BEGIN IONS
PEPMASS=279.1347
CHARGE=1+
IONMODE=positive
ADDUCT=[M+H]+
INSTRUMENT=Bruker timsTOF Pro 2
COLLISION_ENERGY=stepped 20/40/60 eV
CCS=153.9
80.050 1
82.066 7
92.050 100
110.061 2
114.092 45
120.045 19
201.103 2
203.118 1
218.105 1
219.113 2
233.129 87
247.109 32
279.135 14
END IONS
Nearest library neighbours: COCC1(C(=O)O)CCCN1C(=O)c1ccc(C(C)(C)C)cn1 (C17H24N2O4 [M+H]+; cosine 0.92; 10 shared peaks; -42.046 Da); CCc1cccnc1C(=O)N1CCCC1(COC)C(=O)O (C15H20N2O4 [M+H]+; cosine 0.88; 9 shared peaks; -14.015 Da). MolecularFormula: C14H18N2O4. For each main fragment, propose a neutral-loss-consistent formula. 247.109 C13H15N2O3+; 233.129 C13H17N2O2+; 120.045 C7H6NO+; 114.092 C6H12NO+; 92.050 C6H6N+. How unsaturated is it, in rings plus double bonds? 7. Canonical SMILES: COCC1(C(=O)O)CCCN1C(=O)c1ncccc1C.
